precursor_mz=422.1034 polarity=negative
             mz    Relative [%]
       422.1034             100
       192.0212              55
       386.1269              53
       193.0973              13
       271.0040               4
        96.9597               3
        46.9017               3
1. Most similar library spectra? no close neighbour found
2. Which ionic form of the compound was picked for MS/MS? [M+Cl]-
3. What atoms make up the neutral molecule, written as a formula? C20H22ClN3O3
4. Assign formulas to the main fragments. 386.1269 C20H21ClN3O3-; 193.0973 C10H13N2O2-
5. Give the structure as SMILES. O=C(NC1CC(=O)N(c2ccc(Cl)cc2)C1)N(CCO)Cc1ccccc1
6. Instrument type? Orbitrap ID-X
7. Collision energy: NCE 15%
